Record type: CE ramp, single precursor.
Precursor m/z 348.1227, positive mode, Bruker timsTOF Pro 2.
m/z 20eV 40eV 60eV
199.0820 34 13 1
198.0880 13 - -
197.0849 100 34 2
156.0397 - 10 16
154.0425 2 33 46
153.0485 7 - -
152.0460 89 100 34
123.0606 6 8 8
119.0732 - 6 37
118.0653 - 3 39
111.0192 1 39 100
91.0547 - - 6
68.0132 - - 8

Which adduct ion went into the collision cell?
[M+H]+
Molecular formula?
C16H18ClN5O2
Which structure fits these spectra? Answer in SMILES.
COc1cc(NC(=O)N2CCN(c3ccccc3Cl)CC2)ncn1
Putative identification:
4-(2-chlorophenyl)-N-(6-methoxypyrimidin-4-yl)piperazine-1-carboxamide
